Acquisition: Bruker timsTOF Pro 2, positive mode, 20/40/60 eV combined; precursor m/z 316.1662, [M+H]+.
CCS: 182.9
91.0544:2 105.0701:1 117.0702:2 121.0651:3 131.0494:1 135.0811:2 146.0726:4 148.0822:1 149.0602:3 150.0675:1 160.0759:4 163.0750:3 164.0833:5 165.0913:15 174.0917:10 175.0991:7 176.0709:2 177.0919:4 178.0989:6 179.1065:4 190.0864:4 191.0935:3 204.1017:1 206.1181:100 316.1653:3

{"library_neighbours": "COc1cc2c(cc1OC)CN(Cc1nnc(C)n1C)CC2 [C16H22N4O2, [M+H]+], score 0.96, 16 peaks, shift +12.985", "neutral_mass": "315.1583", "formula": "C17H21N3O3", "fragments": "206.1181 C12H16NO2+, 174.0917 C11H12NO+, 165.0913 C10H13O2+", "smiles": "COc1cc2c(cc1OC)CN(Cc1nnc(C3CC3)o1)CC2"}
